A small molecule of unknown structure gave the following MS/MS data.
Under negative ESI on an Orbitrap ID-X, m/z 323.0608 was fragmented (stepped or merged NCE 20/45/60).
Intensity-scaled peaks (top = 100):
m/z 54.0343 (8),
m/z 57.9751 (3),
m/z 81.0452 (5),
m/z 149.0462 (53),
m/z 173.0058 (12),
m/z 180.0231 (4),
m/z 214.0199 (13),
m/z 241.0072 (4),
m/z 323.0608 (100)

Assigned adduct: [M-H]-. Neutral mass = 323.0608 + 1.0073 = 324.0681 Da.
Within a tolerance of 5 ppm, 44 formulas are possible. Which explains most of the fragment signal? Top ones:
C16H12N4O2S -0.1 ppm, 100%
C10H11F3N4O5 -0.2 ppm, 97%
C8H14ClFN8OS -0.9 ppm, 100%
C9H17F4N2O2PS -1.1 ppm, 100%
C13H13FN4O3S -3.6 ppm, 100%
Parsimony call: C16H12N4O2S (-0.1 ppm, RDBE 13) beats C13H13FN4O3S, which covers the fragments equally but needs more heteroatom kinds.
MS2 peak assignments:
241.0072 C12H5N2O2S-, loss of C4H6N2
214.0199 C11H6N2OS-, loss of C5H5N2O
81.0452 C4H5N2-, loss of C12H6N2O2S
Interpreted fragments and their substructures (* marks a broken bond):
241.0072 *C(=O)Nc1nc(-c2cc3ccccc3o2)cs1
214.0199 *Nc1nc(-c2cc3ccccc3o2)cs1
81.0452 *c1ccnn1C
Formula C16H12N4O2S - structure Cn1nccc1C(=O)Nc1nc(-c2cc3ccccc3o2)cs1.
